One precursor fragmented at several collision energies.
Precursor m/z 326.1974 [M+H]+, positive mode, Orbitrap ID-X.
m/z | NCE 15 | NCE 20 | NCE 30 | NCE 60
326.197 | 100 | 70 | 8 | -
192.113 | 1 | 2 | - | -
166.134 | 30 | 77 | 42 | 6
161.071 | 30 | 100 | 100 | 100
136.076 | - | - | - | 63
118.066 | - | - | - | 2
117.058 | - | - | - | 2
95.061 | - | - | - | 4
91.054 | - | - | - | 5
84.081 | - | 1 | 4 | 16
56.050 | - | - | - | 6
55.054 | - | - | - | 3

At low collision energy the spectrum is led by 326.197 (C18H24N5O+); at high energy, 161.071 (C9H9N2O+) takes over.
{"fragments": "166.134 C9H16N3+; 161.071 C9H9N2O+; 84.081 C5H10N+", "formula": "C18H23N5O", "smiles": "Cn1nccc1C1CCN(C(=O)Nc2ccc3c(n2)CCC3)CC1"}
